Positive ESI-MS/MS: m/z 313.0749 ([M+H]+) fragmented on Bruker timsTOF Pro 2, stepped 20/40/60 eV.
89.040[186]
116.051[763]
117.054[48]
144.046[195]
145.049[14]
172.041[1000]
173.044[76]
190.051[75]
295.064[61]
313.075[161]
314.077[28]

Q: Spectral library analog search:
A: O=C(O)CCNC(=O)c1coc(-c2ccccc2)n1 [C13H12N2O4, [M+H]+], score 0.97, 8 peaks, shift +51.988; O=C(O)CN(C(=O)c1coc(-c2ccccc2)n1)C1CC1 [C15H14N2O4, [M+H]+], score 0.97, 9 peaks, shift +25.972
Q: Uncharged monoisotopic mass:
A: 312.0666
Q: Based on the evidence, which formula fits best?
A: C17H13ClN2O2
Q: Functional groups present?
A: amide; benzene ring; aryl chloride
Q: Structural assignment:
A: Cc1ccc(NC(=O)c2coc(-c3ccccc3)n2)c(Cl)c1
Q: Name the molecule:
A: N-(2-chloro-4-methylphenyl)-2-phenyl-1,3-oxazole-4-carboxamide
